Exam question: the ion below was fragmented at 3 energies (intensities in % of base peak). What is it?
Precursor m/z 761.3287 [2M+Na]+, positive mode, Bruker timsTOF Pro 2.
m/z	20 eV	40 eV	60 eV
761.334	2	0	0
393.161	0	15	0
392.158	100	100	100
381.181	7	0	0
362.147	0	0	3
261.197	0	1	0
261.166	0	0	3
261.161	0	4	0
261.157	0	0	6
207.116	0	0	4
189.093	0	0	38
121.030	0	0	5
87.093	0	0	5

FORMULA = C20H23N3O4
SMILES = COc1ccc(CNC(=O)NC(c2ccc3c(c2)OCCO3)C2CC2)cn1
NAME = 1-[cyclopropyl(2,3-dihydro-1,4-benzodioxin-6-yl)methyl]-3-[(6-methoxypyridin-3-yl)methyl]urea
